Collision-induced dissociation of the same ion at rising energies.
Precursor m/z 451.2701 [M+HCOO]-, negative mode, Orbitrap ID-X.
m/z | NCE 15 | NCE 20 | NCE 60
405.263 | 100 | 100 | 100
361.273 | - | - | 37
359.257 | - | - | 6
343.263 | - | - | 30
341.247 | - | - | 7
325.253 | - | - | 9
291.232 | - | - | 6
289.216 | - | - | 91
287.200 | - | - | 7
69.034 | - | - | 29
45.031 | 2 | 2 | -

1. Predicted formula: C24H38O5
2. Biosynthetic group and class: Terpenoids; Steroids; Cholane steroids
3. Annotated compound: 7 alpha,12alpha-Dihydroxy-3-ketocholanic acid
4. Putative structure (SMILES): CC(CCC(=O)O)C1CCC2C3C(O)CC4CC(=O)CCC4(C)C3CC(O)C12C
